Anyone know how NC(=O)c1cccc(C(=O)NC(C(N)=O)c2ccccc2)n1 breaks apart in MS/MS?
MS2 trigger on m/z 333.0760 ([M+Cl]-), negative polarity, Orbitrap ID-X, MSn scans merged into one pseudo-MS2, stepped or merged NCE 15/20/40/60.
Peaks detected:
strong (>30%): 41.998 254.094 297.100 333.077
medium (5-30%): 121.041 211.088
weak (<5%): 78.035
